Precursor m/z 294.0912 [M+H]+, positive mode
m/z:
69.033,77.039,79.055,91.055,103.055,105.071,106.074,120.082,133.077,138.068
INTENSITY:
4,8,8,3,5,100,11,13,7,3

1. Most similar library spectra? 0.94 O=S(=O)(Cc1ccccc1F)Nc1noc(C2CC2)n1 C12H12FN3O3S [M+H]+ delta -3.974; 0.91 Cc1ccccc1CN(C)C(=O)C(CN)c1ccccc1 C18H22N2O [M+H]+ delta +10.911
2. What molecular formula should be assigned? C13H15N3O3S
3. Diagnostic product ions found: 91.055 = benzyl/tropylium, 77.039 = phenyl
4. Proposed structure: Cc1cccc(CS(=O)(=O)Nc2noc(C3CC3)n2)c1
5. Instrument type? Bruker timsTOF Pro 2
6. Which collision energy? 40 eV
7. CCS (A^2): 158.1
